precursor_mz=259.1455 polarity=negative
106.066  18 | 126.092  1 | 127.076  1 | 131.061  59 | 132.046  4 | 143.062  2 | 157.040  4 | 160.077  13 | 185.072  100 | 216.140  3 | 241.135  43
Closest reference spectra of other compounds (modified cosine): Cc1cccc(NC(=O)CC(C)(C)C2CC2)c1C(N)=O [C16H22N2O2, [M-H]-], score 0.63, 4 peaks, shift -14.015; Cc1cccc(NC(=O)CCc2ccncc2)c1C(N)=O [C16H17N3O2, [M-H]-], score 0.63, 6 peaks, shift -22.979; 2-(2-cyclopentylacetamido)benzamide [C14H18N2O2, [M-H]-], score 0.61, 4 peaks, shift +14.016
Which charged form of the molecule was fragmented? [M-H]-
What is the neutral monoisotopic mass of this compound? 260.1525
Chemical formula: C15H20N2O2
Label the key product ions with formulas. 241.135 C15H17N2O-, 185.072 C11H9N2O-, 160.077 C10H10NO-, 157.040 C9H5N2O-, 132.046 C8H6NO-, 131.061 C8H7N2-, 106.066 C7H8N-
Compound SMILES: C1(C)(C)CC(C(=O)Nc2cccc(C)c2C(N)=O)C1
Instrument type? Bruker timsTOF Pro 2
CE: 40 eV
CCS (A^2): 166.4
